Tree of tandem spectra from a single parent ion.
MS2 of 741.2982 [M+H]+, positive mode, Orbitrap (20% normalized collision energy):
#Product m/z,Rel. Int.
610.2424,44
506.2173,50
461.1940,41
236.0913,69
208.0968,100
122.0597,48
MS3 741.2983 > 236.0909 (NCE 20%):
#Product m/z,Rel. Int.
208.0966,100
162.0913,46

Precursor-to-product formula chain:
C37H49N4O8S2+ -(C25H35N3O4S2)-> C12H14NO4+
Formula: C37H48N4O8S2
Class: Carboxylic acids and derivatives / Amino acids, peptides, and analogues
Name: Odevixibat
Smiles: CCCCC1(CCCC)CN(c2ccccc2)c2cc(SC)c(OCC(=O)NC(C(=O)NC(CC)C(=O)O)c3ccc(O)cc3)cc2S(=O)(=O)N1
